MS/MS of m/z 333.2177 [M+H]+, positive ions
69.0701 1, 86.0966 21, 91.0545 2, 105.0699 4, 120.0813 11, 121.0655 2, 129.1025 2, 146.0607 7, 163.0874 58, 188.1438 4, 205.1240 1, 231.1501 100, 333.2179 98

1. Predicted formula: C19H28N2O3
2. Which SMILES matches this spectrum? CC(NC(=O)NCc1ccc(COC2CCOCC2)cc1)C1CC1
3. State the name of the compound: 3-(1-cyclopropylethyl)-1-({4-[(oxan-4-yloxy)methyl]phenyl}methyl)urea
4. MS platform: Bruker timsTOF Pro 2
5. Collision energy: 20 eV
6. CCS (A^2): 189.3
